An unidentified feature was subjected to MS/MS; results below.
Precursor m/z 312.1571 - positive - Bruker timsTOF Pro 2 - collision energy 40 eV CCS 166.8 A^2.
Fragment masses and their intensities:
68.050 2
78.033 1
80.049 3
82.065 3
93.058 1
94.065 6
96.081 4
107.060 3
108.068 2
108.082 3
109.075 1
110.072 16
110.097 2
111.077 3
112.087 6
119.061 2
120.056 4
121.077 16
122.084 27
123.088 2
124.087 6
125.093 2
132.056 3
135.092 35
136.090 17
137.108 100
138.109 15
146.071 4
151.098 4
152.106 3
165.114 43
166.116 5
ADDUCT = [M+H]+
FORMULA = C15H17N7O
SMILES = CCc1nnc2n1CCN(Cc1nc(-c3cccnc3)no1)C2
NAME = 3-[5-({3-ethyl-5H,6H,7H,8H-[1,2,4]triazolo[4,3-a]pyrazin-7-yl}methyl)-1,2,4-oxadiazol-3-yl]pyridine
